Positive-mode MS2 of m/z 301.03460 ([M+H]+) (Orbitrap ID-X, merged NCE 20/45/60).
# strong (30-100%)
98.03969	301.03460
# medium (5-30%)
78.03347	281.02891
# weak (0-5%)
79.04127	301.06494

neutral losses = FH (hydrogen fluoride) to 281.02891
formula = C13H8ClF3N2O
smiles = O=C(Nc1cc(Cl)ccc1C(F)(F)F)c1ccncc1
